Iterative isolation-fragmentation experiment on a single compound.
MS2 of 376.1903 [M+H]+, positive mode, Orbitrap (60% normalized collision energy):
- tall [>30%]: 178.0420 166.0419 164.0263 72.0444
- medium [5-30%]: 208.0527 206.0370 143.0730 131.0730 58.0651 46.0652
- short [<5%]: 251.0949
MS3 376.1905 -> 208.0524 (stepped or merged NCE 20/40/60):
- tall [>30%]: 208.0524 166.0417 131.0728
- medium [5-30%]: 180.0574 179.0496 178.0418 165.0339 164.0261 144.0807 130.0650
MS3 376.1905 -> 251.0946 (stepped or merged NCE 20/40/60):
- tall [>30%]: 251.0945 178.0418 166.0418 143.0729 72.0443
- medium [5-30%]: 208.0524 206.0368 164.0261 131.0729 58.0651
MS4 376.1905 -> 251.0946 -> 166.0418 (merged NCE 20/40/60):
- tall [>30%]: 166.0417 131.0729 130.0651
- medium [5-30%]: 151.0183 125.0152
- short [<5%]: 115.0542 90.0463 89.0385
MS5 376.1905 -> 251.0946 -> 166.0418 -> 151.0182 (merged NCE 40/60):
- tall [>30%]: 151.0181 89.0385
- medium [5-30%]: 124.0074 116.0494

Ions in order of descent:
C19H27ClN5O+ -(C8H16N4)-> C11H11ClNO+
C19H27ClN5O+ -(C6H11N3)-> C13H16ClN2O+ -(C4H7NO)-> C9H9ClN+ -(CH3)-> C8H6ClN+
Formula: C19H26ClN5O
Smiles: CC(C)Cn1ncnc1CN1CC(CC(=O)N(C)C)c2cc(Cl)ccc21
